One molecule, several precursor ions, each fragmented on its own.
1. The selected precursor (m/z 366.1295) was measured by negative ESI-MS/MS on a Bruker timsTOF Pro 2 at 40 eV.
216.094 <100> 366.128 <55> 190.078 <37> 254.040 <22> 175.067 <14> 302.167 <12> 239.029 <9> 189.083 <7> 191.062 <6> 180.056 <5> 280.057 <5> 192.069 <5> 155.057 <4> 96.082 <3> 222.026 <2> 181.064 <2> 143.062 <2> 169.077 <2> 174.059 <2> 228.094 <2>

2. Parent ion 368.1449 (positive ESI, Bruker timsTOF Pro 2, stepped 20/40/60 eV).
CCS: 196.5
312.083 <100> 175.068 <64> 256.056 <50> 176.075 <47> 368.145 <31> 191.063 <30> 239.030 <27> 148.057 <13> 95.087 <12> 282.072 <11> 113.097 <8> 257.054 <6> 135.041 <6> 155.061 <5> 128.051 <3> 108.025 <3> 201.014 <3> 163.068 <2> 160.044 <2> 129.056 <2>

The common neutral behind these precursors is 367.1368 from 366.1295 as [M-H]-, 367.1376 from 368.1449 as [M+H]+.
{"formula": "C17H22FN3O3S", "fragments": "from the [M+H]+ precursor, 312.083 C13H15FN3O3S+; 256.056 C10H11FN3O2S+; 239.030 C10H8FN2O2S+; 176.075 C7H14NO2S+; 175.068 C10H8FN2+", "smiles": "Cc1cnn(-c2ccc(S(=O)(=O)NC3CCOC(C)(C)C3)cc2F)c1", "name": "N-(2,2-dimethyloxan-4-yl)-3-fluoro-4-(4-methyl-1H-pyrazol-1-yl)benzene-1-sulfonamide"}
